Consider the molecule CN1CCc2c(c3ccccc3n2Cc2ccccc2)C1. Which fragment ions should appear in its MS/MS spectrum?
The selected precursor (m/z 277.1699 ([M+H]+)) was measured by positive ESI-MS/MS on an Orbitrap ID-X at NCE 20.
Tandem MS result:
44.049/0.04(C2H6N+) 91.054/0.08(C7H7+) 234.128/1.00(C17H16N+)
